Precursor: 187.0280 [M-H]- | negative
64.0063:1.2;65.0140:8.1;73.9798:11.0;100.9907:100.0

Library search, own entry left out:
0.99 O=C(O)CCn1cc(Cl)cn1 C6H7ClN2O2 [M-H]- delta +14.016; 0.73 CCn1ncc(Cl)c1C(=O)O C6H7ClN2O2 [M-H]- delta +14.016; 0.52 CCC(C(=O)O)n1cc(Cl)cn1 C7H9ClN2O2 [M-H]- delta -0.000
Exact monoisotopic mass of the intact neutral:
188.0353
Write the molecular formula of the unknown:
C7H9ClN2O2
Product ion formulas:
100.9907 C3H2ClN2-; 65.0140 C3HN2-
Identify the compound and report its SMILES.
CC(Cn1cc(Cl)cn1)C(=O)O
Instrument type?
Orbitrap ID-X
Energy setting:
NCE 60%
